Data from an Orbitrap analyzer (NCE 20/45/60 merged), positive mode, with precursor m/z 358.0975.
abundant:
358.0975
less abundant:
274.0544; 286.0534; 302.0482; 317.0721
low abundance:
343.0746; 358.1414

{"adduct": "[M+H]+", "formula": "C16H12F5N3O", "smiles": "COc1ccc(-c2c(C)nn3c(C(F)(F)F)cc(C)nc23)c(F)c1F"}
